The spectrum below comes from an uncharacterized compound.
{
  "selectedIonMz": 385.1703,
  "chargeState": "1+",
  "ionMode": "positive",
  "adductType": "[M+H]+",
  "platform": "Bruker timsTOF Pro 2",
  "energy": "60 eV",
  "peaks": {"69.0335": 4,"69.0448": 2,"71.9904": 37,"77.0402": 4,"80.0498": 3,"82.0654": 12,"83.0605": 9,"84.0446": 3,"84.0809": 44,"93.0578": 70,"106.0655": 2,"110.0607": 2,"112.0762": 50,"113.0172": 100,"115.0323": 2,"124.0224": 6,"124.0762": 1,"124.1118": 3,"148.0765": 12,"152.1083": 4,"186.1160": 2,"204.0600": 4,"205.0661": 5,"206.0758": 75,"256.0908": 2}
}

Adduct [M+H]+ -> M = 385.1703 - 1.0073 = 384.1630 Da
Of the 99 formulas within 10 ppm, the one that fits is C20H24N4O2S (+2.7 ppm, RDBE 11).
The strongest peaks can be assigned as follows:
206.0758 C10H12N3S+, loss of C10H13NO2
113.0172 C4H5N2S+, loss of C16H20N2O2
112.0762 C6H10NO+, loss of C14H15N3OS
93.0578 C6H7N+, loss of C14H18N3O2S
84.0809 C5H10N+, loss of C15H15N3O2S; tetrahydropyridinium (piperidine type)
Product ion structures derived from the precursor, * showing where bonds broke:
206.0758 *Nc1ccc(Sc2nccn2C)cc1
113.0172 *Sc1nccn1C
93.0578 *Nc1ccc(*)cc1
84.0809 *C1CCN(*)CC1
Correct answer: Cn1ccnc1Sc1ccc(NC(=O)C2CCN(C(=O)C3CC3)CC2)cc1 with formula C20H24N4O2S
